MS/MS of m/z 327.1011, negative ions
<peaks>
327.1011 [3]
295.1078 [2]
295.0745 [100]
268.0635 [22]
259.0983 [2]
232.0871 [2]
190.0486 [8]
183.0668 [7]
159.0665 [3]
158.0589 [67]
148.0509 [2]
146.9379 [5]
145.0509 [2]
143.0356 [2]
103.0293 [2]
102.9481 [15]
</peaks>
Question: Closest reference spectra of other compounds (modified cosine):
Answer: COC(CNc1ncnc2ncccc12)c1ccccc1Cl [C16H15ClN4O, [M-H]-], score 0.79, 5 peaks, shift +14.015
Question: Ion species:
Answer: [M-H]-
Question: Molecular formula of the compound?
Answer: C17H17ClN4O
Question: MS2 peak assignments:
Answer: 295.0745 C16H12ClN4-; 268.0635 C15H11ClN3-; 183.0668 C10H7N4-; 159.0665 C8H7N4-; 158.0589 C8H6N4-
Question: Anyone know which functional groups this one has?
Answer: methoxy; benzene ring; pyridine; pyrimidine; aryl chloride
Question: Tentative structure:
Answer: COC(C)(CNc1ncnc2cnccc12)c1cccc(Cl)c1
Question: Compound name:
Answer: N-[2-(3-Chlorophenyl)-2-methoxypropyl]pyrido[3,4-d]pyrimidin-4-amine
Question: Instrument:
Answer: Orbitrap ID-X
Question: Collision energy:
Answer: NCE 45
